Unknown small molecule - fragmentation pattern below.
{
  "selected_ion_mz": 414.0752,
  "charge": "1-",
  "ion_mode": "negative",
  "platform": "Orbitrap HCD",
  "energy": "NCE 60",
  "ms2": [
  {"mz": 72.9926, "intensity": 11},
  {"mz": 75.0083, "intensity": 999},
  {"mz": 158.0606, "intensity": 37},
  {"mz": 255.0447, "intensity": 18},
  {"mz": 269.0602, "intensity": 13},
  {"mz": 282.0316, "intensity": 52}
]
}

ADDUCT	[M-H]-
FORMULA	C21H18ClNO6
RDBE	13
SMILES	COc1ccc2c(c1)c(CC(=O)OCC(=O)O)c(C)n2C(=O)c1ccc(Cl)cc1
NAME	acemetacin
